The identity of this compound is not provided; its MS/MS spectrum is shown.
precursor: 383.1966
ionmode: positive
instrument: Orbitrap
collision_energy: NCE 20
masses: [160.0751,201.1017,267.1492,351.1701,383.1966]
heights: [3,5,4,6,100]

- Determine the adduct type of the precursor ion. [M+H]+
- Based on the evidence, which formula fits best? C22H26N2O4
- Annotated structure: C=CC1CN2CCC3(C(=O)Nc4ccccc43)C2CC1C(=COC)C(=O)OC
